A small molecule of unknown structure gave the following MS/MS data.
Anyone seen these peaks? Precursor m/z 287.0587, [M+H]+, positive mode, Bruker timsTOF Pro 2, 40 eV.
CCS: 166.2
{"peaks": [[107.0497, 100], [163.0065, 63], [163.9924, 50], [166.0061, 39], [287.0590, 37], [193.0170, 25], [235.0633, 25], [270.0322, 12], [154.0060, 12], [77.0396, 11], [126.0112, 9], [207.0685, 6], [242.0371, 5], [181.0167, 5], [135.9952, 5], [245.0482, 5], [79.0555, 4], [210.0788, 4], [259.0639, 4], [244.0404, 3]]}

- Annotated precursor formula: C15H12ClN2O2+
- For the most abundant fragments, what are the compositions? 193.0170 C9H6ClN2O+; 163.0065 C8H4ClN2+; 107.0497 C7H7O+
- m/z 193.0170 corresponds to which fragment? C9H6ClN2O+
- Neutral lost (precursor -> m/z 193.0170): C6H6O
- Formula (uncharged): C15H11ClN2O2
- Best-matching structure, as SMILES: O=c1[nH]c(Cc2cccc(O)c2)nc2ccc(Cl)cc12
- Structure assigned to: 6-chloro-2-[(3-hydroxyphenyl)methyl]-3,4-dihydroquinazolin-4-one
